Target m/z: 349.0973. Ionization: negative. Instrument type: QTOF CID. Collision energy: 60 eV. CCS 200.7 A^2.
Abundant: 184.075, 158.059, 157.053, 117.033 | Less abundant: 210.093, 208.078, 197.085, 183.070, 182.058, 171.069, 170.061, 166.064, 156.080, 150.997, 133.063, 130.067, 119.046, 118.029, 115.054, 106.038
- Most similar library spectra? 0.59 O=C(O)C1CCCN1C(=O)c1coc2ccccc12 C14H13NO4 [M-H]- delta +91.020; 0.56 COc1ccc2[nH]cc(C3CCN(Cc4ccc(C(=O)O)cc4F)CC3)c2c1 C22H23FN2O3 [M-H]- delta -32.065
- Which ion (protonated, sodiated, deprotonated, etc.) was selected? [M-H]-
- Candidate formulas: C11H22F3N2O3PS (+1.4 ppm), C17H19ClN2O4 (+3.5 ppm), C7H18Cl2F2N10 (-4.4 ppm); 105 CHNOPSFCl formulas within 10 ppm
- What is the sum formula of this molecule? C17H19ClN2O4
- Precursor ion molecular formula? C17H18ClN2O4-
- Assign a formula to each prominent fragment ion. 210.093 C14H12NO-; 208.078 C14H10NO-; 170.061 C11H8NO-; 150.997 C8H4ClO-; 117.033 C8H5O-
- Equivalents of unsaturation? 9
- Proposed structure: CNC(=O)C1CCC(C(=O)O)N(Cc2c(Cl)oc3ccccc23)C1
